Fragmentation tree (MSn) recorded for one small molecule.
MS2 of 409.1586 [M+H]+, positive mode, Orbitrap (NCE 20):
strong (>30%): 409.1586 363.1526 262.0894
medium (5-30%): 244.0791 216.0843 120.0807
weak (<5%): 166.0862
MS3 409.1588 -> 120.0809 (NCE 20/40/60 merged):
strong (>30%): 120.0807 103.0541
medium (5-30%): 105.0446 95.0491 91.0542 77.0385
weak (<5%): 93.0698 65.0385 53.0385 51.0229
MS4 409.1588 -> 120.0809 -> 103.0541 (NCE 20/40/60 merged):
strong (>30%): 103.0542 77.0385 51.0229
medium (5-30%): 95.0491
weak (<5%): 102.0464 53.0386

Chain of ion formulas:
C23H25N2O3S+ -(C15H15NO3S)-> C8H10N+ -(H3N)-> C8H7+
Question: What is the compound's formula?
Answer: C23H24N2O3S
Question: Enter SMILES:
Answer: CC(C)c1ccc(-c2nc(CC(=O)NC(Cc3ccccc3)C(=O)O)cs2)cc1
